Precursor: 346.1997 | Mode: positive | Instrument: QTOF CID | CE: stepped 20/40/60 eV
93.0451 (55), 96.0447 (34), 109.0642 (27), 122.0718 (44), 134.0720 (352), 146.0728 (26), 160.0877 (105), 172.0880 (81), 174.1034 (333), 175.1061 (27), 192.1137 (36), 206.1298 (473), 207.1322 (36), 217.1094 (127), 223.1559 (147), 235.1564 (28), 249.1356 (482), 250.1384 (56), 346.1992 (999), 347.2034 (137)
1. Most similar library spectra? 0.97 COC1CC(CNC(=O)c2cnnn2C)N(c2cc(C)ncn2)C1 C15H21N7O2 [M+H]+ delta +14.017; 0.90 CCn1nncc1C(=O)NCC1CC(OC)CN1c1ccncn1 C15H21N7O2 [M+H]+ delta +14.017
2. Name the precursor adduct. [M+H]+
3. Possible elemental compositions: C16H23N7O2 (+3.2 ppm), C21H25F2NO (+5.8 ppm), C11H23F4N7O (+7.0 ppm), C10H28FN7O3S (-9.9 ppm); 33 CHNOPSFCl formulas within 10 ppm
4. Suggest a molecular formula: C16H23N7O2
5. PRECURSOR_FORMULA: C16H24N7O2+
6. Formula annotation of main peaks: 249.1356 C12H17N4O2+, 206.1298 C11H16N3O+, 134.0720 C7H8N3+
7. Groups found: amide, methoxy, pyrrolidine, pyrimidine
8. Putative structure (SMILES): CCn1nncc1C(=O)NCC1CC(OC)CN1c1cc(C)ncn1
